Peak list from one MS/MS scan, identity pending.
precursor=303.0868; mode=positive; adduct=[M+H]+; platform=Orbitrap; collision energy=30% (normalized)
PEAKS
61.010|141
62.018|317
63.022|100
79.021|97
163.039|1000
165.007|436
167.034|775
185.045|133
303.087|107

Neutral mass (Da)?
302.0790
Composition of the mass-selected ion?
C16H15O6+
Formula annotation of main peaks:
167.034 C8H7O4+, 163.039 C9H7O3+
Peak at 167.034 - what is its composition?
C8H7O4+
The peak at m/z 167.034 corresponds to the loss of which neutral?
C8H8O2
Deduce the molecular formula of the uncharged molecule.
C16H14O6
What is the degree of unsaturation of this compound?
10
What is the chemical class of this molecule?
Flavonoids / O-methylated flavonoids
Compound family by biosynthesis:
Shikimates and Phenylpropanoids; Flavonoids; Flavanones
What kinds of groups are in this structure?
ketone; phenol; methoxy; benzene ring
Name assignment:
Blumeatin
Structure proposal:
O1c2cc(OC)cc(O)c2C(=O)CC1c1cc(O)cc(O)c1
Which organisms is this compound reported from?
Vitex agnus-castus, Dodonaea viscosa
